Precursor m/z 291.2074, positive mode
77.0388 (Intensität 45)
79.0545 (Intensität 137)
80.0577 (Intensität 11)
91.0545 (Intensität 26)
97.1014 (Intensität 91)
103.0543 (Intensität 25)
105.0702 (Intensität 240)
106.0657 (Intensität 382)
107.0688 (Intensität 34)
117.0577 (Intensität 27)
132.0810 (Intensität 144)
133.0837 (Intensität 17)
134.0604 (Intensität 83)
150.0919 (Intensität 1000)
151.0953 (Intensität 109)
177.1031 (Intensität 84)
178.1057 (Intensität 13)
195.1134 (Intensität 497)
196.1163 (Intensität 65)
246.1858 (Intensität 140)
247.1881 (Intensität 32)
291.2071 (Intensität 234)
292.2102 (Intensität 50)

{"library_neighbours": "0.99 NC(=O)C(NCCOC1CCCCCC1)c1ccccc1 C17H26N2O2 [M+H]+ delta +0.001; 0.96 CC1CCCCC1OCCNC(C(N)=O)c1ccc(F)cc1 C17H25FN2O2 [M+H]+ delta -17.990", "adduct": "[M+H]+", "formula": "C17H26N2O2", "fragments": "246.1858 C16H24NO+; 195.1134 C10H15N2O2+; 150.0919 C9H12NO+; 132.0810 C9H10N+; 106.0657 C7H8N+; 105.0702 C8H9+; 97.1014 C7H13+; 79.0545 C6H7+", "smiles": "CC1CCCCC1OCCNC(C(N)=O)c1ccccc1", "name": "2-({2-[(2-methylcyclohexyl)oxy]ethyl}amino)-2-phenylacetamide", "instrument": "Bruker timsTOF Pro 2", "collision_energy": "20/40/60 eV combined", "ccs": "173.7"}
